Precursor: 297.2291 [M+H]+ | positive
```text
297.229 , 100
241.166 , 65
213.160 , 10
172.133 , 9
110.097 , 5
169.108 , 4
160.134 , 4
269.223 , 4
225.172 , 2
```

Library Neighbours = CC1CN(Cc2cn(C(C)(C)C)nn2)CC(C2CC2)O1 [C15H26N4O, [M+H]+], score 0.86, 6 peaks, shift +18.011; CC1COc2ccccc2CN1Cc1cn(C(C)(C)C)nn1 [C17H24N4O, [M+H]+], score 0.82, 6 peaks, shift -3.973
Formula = C15H28N4O2
Fragments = 241.166 C11H21N4O2+; 172.133 C9H18NO2+; 110.097 C7H12N+
Smiles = COCC1CN(Cc2cn(C(C)(C)C)nn2)CC(C)(C)O1
Instrument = Bruker timsTOF Pro 2
Collision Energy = 20 eV
Ccs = 176.8
